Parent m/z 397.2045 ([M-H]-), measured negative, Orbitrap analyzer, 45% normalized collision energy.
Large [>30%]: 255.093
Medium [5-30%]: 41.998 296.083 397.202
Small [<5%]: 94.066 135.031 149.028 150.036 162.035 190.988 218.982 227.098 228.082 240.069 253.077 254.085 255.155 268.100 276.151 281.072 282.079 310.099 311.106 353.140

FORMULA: C22H27FN4O2
DIAGNOSTIC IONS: 41.998 = cyanate
SMILES: CCN(CC)CCNC(=O)c1c(C)[nH]c(C=C2C(=O)Nc3ccc(F)cc32)c1C
NAME: Sunitinib
